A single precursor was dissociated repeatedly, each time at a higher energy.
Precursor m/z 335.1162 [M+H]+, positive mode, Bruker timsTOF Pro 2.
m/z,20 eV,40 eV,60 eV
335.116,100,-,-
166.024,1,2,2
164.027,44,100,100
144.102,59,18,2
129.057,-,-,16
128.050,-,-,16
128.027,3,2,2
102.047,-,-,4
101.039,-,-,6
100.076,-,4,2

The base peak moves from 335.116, C17H20ClN2O3+, at the lowest energy to 164.027, C9H7ClN+, at the highest.
FORMULA: C17H19ClN2O3
SMILES: O=C(Cc1c[nH]c2cccc(Cl)c12)N1CCOC2COCCC21
